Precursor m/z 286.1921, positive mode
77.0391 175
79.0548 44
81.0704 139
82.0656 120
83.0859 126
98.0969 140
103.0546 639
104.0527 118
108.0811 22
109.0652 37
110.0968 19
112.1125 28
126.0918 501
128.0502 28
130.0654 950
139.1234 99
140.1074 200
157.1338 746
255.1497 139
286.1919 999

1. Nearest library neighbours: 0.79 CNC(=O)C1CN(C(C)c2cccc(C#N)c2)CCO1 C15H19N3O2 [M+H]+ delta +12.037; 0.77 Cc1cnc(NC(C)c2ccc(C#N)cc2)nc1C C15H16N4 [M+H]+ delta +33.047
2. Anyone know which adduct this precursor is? [M+H]+
3. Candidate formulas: C9H25ClFN7 (+1.5 ppm), C17H23N3O (+2.5 ppm), C16H28ClNO (-3.9 ppm); 11 CHNOPSFCl formulas within 10 ppm
4. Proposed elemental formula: C17H23N3O
5. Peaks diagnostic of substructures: 77.0391 = phenyl
6. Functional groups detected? amide; secondary amine; nitrile; benzene ring
7. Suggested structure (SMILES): CNC(=O)C1CCCCC1NC(C)c1cccc(C#N)c1
8. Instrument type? Bruker timsTOF Pro 2
9. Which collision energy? 20/40/60 eV combined
